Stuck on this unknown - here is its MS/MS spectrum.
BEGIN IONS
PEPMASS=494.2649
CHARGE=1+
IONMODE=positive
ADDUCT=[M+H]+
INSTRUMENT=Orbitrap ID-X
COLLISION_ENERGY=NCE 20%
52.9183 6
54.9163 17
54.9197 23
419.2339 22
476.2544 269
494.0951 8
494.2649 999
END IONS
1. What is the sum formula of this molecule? C28H35N3O5
2. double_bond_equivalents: 13
3. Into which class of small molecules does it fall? Organoheterocyclic compounds > Azaspirodecane derivatives
4. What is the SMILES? C123CC4C(CN1CCC2(C)O)(CC1(C(=O)Nc2c1ccc1c2OC=CC(C)(C)O1)C4(C)C)N(C)C3=O
5. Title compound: Paraherquamide
